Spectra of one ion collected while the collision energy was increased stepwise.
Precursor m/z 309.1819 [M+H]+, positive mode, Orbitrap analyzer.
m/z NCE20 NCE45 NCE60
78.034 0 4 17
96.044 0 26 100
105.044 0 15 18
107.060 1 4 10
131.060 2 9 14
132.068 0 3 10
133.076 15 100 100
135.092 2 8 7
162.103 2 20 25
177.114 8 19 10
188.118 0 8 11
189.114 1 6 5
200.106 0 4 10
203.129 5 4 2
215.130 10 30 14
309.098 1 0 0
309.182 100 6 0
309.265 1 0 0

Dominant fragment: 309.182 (C17H21N6+) at low energy, 133.076 (C8H9N2+) at high energy.
Annotate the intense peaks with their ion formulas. 215.130 C12H15N4+; 188.118 C11H14N3+; 177.114 C9H13N4+; 162.103 C9H12N3+; 133.076 C8H9N2+; 132.068 C8H8N2+; 131.060 C8H7N2+; 105.044 C6H5N2+
Formula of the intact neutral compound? C17H20N6
Output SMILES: C1(N(C)c2cc(C)nc3cc(C)nn23)CN(c2ccccn2)C1
Any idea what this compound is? N-{2,5-dimethylpyrazolo[1,5-a]pyrimidin-7-yl}-N-methyl-1-(pyridin-2-yl)azetidin-3-amine
